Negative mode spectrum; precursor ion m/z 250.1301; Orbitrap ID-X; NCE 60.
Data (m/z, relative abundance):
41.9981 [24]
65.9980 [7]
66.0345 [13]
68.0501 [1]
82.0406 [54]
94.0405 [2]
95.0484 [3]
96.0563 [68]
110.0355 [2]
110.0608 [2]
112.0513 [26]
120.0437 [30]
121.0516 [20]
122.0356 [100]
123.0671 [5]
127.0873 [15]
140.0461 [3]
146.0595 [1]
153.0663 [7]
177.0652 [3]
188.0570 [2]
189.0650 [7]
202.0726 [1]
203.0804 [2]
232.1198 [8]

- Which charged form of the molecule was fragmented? [M-H]-
- What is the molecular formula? C11H17N5O2
- Report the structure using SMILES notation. Cc1nc(CC(=O)N2CCCCC2C(N)=O)n[nH]1
